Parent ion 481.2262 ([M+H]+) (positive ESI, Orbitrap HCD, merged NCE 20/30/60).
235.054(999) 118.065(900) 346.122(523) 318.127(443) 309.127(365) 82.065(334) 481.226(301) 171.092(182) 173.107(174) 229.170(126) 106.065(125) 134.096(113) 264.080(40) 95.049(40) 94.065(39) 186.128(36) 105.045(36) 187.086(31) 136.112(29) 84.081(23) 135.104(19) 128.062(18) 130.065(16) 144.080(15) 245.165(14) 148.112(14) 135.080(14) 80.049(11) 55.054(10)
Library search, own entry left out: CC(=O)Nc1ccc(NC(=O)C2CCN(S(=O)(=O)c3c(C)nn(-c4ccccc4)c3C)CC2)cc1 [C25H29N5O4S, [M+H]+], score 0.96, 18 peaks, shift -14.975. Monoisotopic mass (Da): 480.2195. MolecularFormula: C26H32N4O3S. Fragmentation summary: 346.122 C17H20N3O3S+; 318.127 C16H20N3O2S+; 309.127 C15H21N2O3S+; 235.054 C11H11N2O2S+; 118.065 C8H8N+. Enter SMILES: Cc1cc(C)c(NC(=O)C2CCN(S(=O)(=O)c3c(C)nn(-c4ccccc4)c3C)CC2)c(C)c1. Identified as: 1-[(3,5-DIMETHYL-1-PHENYL-1H-PYRAZOL-4-YL)SULFONYL]-N-(2,4,6-TRIMETHYLPHENYL)PIPERIDINE-4-CARBOXAMIDE.
